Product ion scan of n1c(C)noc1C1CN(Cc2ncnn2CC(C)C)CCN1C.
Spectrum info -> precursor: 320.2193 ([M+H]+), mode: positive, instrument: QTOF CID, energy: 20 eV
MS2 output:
111.092 = 537 [C6H11N2+], 154.098 = 22 [C7H12N3O+], 195.125 = 179 [C9H15N4O+], 236.187 = 999 [C12H22N5+], 320.220 = 88 [C15H26N7O+]
CCS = 175.1
